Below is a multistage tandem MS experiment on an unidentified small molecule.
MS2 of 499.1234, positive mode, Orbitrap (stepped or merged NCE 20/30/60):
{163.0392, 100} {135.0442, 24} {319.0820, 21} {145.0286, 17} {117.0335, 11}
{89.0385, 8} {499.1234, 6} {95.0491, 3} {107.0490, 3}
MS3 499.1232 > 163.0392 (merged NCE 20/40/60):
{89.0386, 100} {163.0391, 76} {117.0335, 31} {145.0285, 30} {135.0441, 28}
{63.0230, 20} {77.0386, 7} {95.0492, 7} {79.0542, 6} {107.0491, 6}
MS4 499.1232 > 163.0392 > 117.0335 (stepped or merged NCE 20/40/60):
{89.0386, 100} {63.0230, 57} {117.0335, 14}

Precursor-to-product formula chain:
C25H23O11+ -(C16H16O8)-> C9H7O3+ -(CH2O2)-> C8H5O+
ADDUCT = [M+H-H2O]+
FORMULA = C25H24O12
CLASS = Organic oxygen compounds > Organooxygen compounds > Alcohols and polyols
SMILES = O=C(C=Cc1ccc(O)c(O)c1)OC1CC(O)(C(=O)O)CC(OC(=O)C=Cc2ccc(O)c(O)c2)C1O
NAME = Dicaffeoylquinic acid
